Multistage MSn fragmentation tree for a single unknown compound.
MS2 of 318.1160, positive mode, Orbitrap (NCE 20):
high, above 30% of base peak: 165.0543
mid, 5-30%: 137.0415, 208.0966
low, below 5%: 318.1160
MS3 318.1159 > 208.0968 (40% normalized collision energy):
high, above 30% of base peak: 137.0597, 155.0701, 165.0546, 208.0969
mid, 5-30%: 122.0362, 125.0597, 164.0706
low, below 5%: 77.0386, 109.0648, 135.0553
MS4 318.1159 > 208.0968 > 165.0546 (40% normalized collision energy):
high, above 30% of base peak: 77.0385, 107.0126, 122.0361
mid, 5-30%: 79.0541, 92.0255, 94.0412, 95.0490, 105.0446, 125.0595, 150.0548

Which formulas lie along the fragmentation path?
C17H20NO3S+ -(C6H6S)-> C11H14NO3+ -(C2H5N)-> C9H9O3+
How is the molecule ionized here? [M+H]+. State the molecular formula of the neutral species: C17H19NO3S. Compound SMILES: COc1cc(OC)cc(C(=O)NCCSc2ccccc2)c1. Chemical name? 3,5-dimethoxy-N-[2-(phenylsulfanyl)ethyl]benzamide.
